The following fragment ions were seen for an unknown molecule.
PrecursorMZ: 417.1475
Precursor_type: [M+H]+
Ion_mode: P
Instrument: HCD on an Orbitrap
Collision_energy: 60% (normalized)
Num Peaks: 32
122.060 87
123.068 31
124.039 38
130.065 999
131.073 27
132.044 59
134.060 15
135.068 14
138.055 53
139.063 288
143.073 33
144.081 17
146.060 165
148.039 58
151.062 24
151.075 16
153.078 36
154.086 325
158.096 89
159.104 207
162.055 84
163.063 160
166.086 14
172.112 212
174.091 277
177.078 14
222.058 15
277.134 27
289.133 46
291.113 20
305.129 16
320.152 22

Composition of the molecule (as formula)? C21H24N2O5S
2D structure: CCCn1cc(S(=O)(=O)CC(=O)Nc2ccc(OC)cc2OC)c2ccccc21
